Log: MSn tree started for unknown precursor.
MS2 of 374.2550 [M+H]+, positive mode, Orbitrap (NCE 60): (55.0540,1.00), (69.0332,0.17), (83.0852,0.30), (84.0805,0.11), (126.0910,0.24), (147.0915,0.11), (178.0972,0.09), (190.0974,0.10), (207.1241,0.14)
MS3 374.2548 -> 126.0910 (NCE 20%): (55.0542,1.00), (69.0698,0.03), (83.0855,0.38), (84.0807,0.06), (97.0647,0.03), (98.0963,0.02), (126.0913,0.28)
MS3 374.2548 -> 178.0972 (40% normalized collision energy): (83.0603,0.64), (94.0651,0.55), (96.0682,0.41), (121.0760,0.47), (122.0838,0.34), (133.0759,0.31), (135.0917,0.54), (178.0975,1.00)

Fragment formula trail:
C20H32N5O2+ -(C13H20N4O)-> C7H12NO+
C20H32N5O2+ -(C11H20N2O)-> C9H12N3O+
What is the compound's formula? C20H31N5O2. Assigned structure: CC1CCN(C(=O)N2CC(CNC(=O)C3CC3)C(c3cncn3C)C2)CC1.
